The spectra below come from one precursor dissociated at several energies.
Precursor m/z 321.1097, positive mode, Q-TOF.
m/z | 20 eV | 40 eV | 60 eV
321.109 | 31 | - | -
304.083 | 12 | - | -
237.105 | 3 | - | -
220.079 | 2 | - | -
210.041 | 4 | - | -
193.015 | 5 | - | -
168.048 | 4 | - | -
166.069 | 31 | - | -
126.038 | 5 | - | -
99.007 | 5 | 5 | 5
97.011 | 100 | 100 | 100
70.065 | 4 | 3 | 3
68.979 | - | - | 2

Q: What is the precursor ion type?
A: [M+H]+
Q: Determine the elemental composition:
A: C16H20N2OS2
Q: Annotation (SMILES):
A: NC1(CC(=O)N(Cc2cccs2)Cc2cccs2)CCC1
